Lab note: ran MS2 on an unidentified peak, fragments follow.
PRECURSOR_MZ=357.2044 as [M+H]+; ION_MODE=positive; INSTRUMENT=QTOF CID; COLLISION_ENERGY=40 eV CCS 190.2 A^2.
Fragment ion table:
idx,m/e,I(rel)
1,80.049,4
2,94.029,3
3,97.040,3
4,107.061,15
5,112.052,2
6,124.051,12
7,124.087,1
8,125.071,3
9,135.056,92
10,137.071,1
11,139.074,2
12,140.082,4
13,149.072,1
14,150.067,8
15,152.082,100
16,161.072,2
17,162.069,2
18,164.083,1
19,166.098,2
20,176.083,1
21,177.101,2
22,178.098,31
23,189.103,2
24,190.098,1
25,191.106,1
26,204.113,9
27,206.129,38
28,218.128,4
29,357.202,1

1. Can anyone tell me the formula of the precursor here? C18H25N6O2+
2. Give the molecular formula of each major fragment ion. 206.129 C11H16N3O+; 204.113 C11H14N3O+; 178.098 C9H12N3O+; 152.082 C7H10N3O+; 150.067 C7H8N3O+; 135.056 C7H7N2O+; 124.051 C5H6N3O+; 107.061 C6H7N2+
3. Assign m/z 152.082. C7H10N3O+
4. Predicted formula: C18H24N6O2
5. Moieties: amide; aniline nitrogen; piperidine; pyrimidine
6. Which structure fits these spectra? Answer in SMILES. CCn1ccnc(N2CCC(NC(=O)c3cnc(C)nc3C)CC2)c1=O
